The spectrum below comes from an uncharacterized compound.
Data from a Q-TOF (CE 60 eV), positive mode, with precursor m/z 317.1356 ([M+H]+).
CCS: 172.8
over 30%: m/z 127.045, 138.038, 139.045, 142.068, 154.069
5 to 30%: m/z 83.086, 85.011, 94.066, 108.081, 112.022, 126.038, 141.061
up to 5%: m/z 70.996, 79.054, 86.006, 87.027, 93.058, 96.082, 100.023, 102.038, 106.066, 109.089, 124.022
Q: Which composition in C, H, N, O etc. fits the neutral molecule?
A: C14H24N2O2S2
Q: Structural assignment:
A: CC1CCC(S(=O)(=O)NCCc2csc(C(C)C)n2)C1
